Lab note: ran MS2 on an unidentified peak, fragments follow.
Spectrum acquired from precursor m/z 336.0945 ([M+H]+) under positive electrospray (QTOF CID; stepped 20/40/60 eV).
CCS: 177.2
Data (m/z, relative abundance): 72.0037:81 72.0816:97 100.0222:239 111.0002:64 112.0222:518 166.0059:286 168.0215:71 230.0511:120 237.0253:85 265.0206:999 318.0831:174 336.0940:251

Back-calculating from [M+H]+, 336.0945 - 1.0073 yields a neutral mass of 335.0872 Da.
Taking C16H18ClN3OS from the 81 candidates at 10 ppm (+3.9 ppm error, RDBE 9).
Given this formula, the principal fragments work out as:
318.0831 C16H17ClN3S+, loss of water (H2O)
265.0206 C12H10ClN2OS+, loss of pyrrolidine (C4H9N)
237.0253 C11H10ClN2S+, loss of C5H9NO
166.0059 C8H5ClNO+, loss of C8H14N2S
112.0222 C5H6NS+, loss of C11H13ClN2O
100.0222 C4H6NS+, loss of C12H13ClN2O
72.0816 C4H10N+, loss of C12H9ClN2OS
Explained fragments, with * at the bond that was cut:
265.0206 *C(=O)c1cc(Cl)ccc1NCc1nc(C)cs1
237.0253 *c1cc(Cl)ccc1NCc1nc(C)cs1
166.0059 *CNc1ccc(Cl)cc1C(*)=O
112.0222 *Cc1nc(C)cs1
Best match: Cc1csc(CNc2ccc(Cl)cc2C(=O)N2CCCC2)n1 [C16H18ClN3OS]
